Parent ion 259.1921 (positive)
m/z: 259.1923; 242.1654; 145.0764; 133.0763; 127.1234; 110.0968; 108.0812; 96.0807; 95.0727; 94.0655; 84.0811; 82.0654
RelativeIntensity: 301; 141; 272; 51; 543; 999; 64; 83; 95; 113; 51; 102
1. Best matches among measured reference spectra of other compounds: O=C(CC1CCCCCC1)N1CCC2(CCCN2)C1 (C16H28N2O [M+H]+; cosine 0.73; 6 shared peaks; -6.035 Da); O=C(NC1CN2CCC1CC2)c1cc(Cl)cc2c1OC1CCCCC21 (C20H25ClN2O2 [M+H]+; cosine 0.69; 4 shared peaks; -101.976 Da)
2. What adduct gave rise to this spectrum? [M+H]+
3. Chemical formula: C15H22N4
4. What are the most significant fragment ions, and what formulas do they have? 242.1654 C15H20N3+, 145.0764 C9H9N2+, 127.1234 C7H15N2+, 110.0968 C7H12N+, 96.0807 C6H10N+, 95.0727 C6H9N+, 94.0655 C6H8N+, 82.0654 C5H8N+
5. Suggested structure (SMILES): N1(Cc2nc3ccccc3n2C)CCC(CN)CC1
6. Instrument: Bruker timsTOF Pro 2
7. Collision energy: 20/40/60 eV combined
8. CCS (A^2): 164.0
